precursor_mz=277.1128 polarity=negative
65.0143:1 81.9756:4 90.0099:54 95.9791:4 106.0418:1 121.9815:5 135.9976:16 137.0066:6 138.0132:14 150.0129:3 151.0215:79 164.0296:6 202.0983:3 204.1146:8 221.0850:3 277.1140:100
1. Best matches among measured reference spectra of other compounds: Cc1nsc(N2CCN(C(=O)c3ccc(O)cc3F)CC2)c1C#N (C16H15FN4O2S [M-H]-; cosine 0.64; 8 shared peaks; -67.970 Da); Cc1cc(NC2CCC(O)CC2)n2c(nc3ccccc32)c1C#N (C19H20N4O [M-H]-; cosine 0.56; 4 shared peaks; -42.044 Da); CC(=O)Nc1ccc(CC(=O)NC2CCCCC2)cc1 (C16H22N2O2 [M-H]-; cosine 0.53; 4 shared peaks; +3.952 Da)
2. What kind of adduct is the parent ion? [M-H]-
3. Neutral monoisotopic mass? 278.1201
4. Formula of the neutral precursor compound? C13H18N4OS
5. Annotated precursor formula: C13H17N4OS-
6. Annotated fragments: 164.0296 C7H6N3S-; 138.0132 C5H4N3S-; 135.9976 C5H2N3S-
7. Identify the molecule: 3-methyl-5-[(2-{8-oxa-3-azabicyclo[3.2.1]octan-3-yl}ethyl)amino]-1,2-thiazole-4-carbonitrile
8. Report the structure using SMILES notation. C12CCC(CN(CCNc3snc(C)c3C#N)C1)O2
9. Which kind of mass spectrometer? Bruker timsTOF Pro 2
10. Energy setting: 40 eV
11. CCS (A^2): 167.5
